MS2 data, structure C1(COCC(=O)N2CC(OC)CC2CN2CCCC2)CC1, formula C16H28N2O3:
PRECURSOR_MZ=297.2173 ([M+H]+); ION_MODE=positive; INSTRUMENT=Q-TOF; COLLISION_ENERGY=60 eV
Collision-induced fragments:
```text
67.042   0.08 C4H5N+
67.055   0.04 C5H7+
80.050   0.24 C5H6N+
82.065   1.00 C5H8N+
84.081   0.16 C5H10N+
86.060   0.05 C4H8NO+
94.066   0.37 C6H8N+
96.081   0.05 C6H10N+
97.066   0.06 C6H9O+
108.081   0.07 C7H10N+
110.097   0.05 C7H12N+
114.092   0.24 C6H12NO+
120.081   0.09 C8H10N+
121.089   0.04 C8H11N+
124.076   0.07 C7H10NO+
126.091   0.05 C7H12NO+
134.098   0.05 C9H12N+
136.113   0.05 C9H14N+
142.087   0.05 C7H12NO2+
172.098   0.33 C8H14NO3+
```
